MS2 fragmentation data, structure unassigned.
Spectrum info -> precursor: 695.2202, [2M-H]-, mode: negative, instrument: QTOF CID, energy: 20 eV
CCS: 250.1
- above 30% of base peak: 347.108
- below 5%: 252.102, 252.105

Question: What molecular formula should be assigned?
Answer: C17H20N2O4S
Question: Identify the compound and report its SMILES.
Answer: CNS(=O)(=O)c1cc(C(=O)NCC2(c3ccccc3)CC2)c(C)o1
Question: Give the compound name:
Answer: 2-methyl-5-(methylsulfamoyl)-N-[(1-phenylcyclopropyl)methyl]furan-3-carboxamide
